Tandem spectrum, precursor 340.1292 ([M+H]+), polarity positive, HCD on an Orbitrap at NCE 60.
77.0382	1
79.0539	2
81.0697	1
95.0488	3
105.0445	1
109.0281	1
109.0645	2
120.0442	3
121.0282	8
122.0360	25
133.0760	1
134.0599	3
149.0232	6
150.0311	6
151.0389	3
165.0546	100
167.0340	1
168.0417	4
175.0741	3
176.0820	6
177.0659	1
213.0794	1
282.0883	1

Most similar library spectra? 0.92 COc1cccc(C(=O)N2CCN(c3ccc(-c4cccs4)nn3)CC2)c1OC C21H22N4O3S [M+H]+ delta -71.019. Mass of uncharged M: 339.1219. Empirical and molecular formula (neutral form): C18H17N3O4. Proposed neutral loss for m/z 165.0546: C9H9N3O. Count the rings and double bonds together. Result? 12. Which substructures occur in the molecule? amide, methoxy, benzene ring. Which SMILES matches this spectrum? COc1cccc(C(=O)Nc2ccc(-c3nnc(C)o3)cc2)c1OC.
